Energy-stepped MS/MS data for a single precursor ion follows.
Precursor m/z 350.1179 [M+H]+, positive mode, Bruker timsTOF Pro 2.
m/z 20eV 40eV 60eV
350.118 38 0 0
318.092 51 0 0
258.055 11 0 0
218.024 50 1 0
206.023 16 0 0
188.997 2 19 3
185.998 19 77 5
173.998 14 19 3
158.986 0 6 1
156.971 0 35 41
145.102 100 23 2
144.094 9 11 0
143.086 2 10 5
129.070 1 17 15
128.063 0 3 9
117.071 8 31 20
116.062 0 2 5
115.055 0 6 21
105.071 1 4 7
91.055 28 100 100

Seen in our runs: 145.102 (C11H13+) tops the low-energy scan, 91.055 (C7H7+) tops the high-energy scan.
Q: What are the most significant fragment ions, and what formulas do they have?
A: 318.092 C15H16N3O3S+, 258.055 C9H12N3O4S+, 188.997 C5H5N2O4S+, 185.998 C5H4N3O3S+, 173.998 C4H4N3O3S+, 156.971 C4HN2O3S+, 145.102 C11H13+, 144.094 C11H12+
Q: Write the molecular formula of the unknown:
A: C16H19N3O4S
Q: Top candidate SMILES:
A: COC(=O)c1cc(S(=O)(=O)N2CCCC(c3ccccc3)C2)[nH]n1
